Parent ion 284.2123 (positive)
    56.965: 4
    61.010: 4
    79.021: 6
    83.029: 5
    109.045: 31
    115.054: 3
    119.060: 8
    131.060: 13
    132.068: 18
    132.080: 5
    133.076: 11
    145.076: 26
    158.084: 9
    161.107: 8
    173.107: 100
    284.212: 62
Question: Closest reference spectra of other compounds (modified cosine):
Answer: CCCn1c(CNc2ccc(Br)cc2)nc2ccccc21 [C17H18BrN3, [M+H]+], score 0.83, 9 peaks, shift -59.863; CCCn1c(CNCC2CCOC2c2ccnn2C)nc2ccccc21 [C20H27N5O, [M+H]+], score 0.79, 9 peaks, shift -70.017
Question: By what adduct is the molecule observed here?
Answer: [M+H-H2O]+
Question: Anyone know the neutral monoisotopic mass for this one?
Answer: 301.2154
Question: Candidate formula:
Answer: C18H27N3O
Question: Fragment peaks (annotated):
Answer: 173.107 C11H13N2+; 145.076 C9H9N2+; 132.068 C8H8N2+
Question: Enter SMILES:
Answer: CCCn1c(CNCC2(O)CCCCC2)nc2ccccc21
Question: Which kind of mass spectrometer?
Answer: Orbitrap ID-X
Question: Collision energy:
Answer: stepped or merged NCE 20/30/60
